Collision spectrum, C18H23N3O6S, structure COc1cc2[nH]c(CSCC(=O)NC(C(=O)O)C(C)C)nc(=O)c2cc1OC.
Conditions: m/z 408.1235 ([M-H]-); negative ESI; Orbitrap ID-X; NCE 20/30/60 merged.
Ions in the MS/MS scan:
peak 41.998 0.114 [CNO-], peak 72.975 0.185 [C2HOS-], peak 116.071 0.484 [C5H10NO2-], peak 144.048 1.000 [C6H10NOS-], peak 158.081 0.202 [C7H12NO3-], peak 189.029 0.206 [C9H5N2O3-], peak 204.052 0.140, peak 291.042 0.257
